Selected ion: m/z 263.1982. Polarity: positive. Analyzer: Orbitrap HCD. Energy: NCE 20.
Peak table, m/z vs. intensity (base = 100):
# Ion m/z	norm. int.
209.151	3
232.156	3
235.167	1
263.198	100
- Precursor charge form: [M+H]+
- Proposed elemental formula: C13H22N6
- Write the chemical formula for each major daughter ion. 232.156 C12H18N5+, 209.151 C9H17N6+
- Can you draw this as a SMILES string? C1CC1CNc1cc(N2CCC(NC)C2)nc(N)n1
- Name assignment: Adriforant
